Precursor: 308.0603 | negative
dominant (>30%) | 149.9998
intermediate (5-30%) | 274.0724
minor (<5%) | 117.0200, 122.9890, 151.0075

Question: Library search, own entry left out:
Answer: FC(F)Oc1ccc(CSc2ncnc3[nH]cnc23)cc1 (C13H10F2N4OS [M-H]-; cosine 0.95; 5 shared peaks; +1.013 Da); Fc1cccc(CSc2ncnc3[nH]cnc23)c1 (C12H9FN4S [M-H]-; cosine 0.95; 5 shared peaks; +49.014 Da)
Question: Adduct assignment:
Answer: [M-H]-
Question: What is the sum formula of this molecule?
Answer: C15H11N5OS
Question: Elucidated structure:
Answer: Oc1cc(CSc2ncnc3nc[nH]c23)c2ccccc2n1
Question: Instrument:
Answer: Orbitrap ID-X
Question: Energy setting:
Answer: NCE 60
